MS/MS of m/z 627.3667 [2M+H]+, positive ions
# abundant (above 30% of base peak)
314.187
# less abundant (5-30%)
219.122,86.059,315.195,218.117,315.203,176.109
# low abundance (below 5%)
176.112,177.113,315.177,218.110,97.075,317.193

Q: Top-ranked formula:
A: C18H23N3O2
Q: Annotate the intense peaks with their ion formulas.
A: 314.187 C18H24N3O2+, 218.117 C13H16NO2+, 86.059 C4H8NO+
Q: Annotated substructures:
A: amide, benzene ring, morpholine, pyrazole
Q: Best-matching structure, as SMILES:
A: C(C(=O)N1CCOCC1c1c(C)n[nH]c1C)c1ccccc1C
Q: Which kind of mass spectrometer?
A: Bruker timsTOF Pro 2
Q: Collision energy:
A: 40 eV
Q: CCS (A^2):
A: 245.7
